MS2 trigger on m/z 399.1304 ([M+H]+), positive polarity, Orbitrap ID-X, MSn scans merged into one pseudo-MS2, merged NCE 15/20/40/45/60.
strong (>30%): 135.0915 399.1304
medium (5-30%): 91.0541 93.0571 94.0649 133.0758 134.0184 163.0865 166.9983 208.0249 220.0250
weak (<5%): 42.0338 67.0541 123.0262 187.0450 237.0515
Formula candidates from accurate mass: C19H24ClFN2O2S (0.0 ppm), C20H22N4OS2 (-1.0 ppm), C15H14F4N8O (+1.1 ppm), C20H14N8O2 (-2.1 ppm), C14H18F4N4O5 (+4.5 ppm); 87 CHNOPSFCl formulas within 5 ppm. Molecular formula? C20H22N4OS2. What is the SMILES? Cc1nc(-c2cc3c(s2)CCN(C(=O)C2CCc4cnn(C)c4C2)C3)cs1.
